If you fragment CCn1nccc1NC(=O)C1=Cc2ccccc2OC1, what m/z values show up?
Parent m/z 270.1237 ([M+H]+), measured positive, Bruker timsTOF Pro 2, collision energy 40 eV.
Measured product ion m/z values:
peak_mz:
77.0388,82.0404,89.0388,103.0545,110.0353,115.0546,124.0879,131.0496,138.0668,159.0446
Abundance:
0.04,0.04,0.03,0.09,0.61,1.00,0.02,0.43,0.38,0.63
